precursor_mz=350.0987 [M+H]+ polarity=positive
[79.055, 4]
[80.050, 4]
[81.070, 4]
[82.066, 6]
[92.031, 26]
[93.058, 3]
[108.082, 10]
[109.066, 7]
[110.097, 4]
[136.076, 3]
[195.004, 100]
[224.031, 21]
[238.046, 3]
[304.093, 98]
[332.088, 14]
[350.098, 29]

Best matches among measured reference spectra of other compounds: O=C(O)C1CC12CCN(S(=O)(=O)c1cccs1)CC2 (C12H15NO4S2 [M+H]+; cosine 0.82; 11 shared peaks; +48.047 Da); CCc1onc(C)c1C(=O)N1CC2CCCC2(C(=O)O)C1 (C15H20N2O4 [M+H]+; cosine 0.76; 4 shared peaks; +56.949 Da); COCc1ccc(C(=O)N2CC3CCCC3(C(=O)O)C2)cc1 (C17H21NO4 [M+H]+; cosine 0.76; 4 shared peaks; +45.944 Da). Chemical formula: C13H17F2N3O4S. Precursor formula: C13H18F2N3O4S+. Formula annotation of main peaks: 304.093 C12H16F2N3O2S+, 224.031 C6H8F2N3O2S+, 195.004 C5H5F2N2O2S+. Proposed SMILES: O=C(O)C1CC12CCN(S(=O)(=O)c1cnn(CC(F)F)c1)CC2. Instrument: Bruker timsTOF Pro 2. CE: 20/40/60 eV combined. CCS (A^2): 172.6.
